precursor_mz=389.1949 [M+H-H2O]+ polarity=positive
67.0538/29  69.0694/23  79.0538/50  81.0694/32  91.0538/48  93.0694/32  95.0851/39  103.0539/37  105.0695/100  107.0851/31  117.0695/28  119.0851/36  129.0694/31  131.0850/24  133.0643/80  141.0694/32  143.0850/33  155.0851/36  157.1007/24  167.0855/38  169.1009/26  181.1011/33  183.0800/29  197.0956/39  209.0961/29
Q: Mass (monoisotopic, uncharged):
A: 406.1992
Q: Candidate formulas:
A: C23H29ClF2N2 (-1.3 ppm), C10H31ClN10O3S (-2.0 ppm), C19H30N6S2 (+2.1 ppm), C22H30O7 (-2.4 ppm), C20H30ClF3N2O (-4.2 ppm); 52 CHNOPSFCl formulas within 5 ppm
Q: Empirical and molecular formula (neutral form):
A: C22H30O7
Q: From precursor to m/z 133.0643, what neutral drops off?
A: C13H20O5
Q: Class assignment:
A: Prenol lipids
Q: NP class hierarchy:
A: Terpenoids > Diterpenoids
Q: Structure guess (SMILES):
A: C=C1C(=O)C23C(O)C1CCC2C12COC3(O)C(O)C1C(C)(C)CCC2OC(C)=O
Q: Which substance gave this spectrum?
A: Lasiokaurin
Q: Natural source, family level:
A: Lamiaceae
Q: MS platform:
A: Orbitrap ID-X
Q: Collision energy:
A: NCE 60
